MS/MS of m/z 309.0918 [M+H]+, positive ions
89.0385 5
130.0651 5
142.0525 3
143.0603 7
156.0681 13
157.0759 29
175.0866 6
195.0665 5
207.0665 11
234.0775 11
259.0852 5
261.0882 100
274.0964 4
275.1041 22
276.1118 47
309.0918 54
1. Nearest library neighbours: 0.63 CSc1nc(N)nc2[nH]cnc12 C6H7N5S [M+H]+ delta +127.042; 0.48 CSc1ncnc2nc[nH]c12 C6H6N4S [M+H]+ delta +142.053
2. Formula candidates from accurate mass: C15H12N6S (+0.4 ppm), C14H22ClFS2 (+3.2 ppm), C12H10F2N6O2 (+3.9 ppm); 31 CHNOPSFCl formulas within 5 ppm
3. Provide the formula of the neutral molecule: C15H12N6S
4. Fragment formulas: 157.0759 C10H9N2+; 156.0681 C10H8N2+; 143.0603 C9H7N2+; 142.0525 C9H6N2+
5. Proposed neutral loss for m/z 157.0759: C5H4N4S
6. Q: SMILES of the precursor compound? Cc1nc2ccccc2nc1CSc1ncnc2nc[nH]c12
7. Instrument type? Orbitrap ID-X, MSn scans merged into one pseudo-MS2
8. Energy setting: stepped or merged NCE 20/30/40/60
